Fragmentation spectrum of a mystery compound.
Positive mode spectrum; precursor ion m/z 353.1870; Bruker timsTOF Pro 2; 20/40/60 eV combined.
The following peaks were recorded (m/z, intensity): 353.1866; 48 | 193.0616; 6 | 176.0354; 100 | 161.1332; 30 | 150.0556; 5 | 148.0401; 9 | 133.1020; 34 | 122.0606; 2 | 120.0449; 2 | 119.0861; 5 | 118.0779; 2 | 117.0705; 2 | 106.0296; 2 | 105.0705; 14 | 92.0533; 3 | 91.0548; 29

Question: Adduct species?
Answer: [M+H]+
Question: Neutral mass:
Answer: 352.1787
Question: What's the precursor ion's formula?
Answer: C21H25N2O3+
Question: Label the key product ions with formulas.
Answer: 176.0354 C9H6NO3+, 161.1332 C12H17+, 133.1020 C10H13+
Question: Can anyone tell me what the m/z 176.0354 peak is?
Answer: C9H6NO3+
Question: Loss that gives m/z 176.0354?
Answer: C12H19N
Question: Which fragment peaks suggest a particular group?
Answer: 91.0548 = benzyl/tropylium
Question: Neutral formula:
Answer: C21H24N2O3
Question: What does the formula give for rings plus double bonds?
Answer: 11
Question: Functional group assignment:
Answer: amide, lactam, benzene ring
Question: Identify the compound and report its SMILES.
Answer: O=C1COc2cc(C(=O)NC(C)Cc3ccc(C(C)C)cc3)ccc2N1
